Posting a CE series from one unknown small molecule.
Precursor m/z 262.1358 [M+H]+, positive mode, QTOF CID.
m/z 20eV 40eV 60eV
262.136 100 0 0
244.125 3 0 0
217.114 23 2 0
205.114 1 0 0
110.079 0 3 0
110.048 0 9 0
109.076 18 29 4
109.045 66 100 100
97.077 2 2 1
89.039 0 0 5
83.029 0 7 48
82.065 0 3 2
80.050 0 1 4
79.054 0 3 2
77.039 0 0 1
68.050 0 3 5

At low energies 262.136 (C14H17FN3O+) dominates the spectrum; 109.045 (C7H6F+) does so at high energies.
Label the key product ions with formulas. 109.076 C6H9N2+; 109.045 C7H6F+
Which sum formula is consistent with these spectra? C14H16FN3O
Best-matching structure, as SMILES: c1cccc(F)c1CNC(=O)Cn1nc(C)cc1C
